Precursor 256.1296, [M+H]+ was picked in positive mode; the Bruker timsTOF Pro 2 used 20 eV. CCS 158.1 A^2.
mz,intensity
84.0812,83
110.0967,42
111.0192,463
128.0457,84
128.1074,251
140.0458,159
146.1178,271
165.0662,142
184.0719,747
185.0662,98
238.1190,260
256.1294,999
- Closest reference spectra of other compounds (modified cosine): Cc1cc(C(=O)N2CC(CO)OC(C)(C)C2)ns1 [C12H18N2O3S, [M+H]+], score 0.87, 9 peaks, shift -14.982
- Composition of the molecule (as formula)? C11H17N3O4
- Which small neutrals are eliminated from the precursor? H2O (water) to 238.1190
- Structure, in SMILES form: CC1(C)CN(C(=O)c2cc(=O)[nH][nH]2)CC(CO)O1
